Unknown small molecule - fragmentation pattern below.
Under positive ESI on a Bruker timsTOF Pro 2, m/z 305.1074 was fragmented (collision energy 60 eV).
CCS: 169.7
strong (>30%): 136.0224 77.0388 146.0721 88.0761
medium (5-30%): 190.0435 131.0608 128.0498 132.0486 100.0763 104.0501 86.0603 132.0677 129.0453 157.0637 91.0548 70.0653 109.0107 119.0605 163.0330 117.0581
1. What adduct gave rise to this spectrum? [M+H]+
2. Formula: C14H16N4O2S
3. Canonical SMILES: O=C(CSc1ncn(-c2ccccc2)n1)N1CCOCC1
